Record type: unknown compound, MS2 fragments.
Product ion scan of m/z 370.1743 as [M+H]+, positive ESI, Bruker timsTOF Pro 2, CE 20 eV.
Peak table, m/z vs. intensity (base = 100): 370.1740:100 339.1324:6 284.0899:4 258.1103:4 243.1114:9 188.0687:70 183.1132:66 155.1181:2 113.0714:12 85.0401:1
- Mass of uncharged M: 369.1664
- Precursor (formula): C18H23F3N3O2+
- Which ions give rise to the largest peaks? 339.1324 C17H18F3N2O2+; 243.1114 C12H14F3N2+; 188.0687 C9H9F3N+; 183.1132 C9H15N2O2+; 113.0714 C5H9N2O+
- What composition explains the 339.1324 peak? C17H18F3N2O2+
- Which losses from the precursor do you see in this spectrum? CH5N (methylamine) to 339.1324
- Suggest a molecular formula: C18H22F3N3O2
- rdbe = 8
- Which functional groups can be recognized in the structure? amide; lactam; primary amine; benzene ring; pyrrolidine; trifluoromethyl
- Annotation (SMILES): CN1C(=O)CCC(C(=O)N2CCC(N)C2)C1c1ccc(C(F)(F)F)cc1
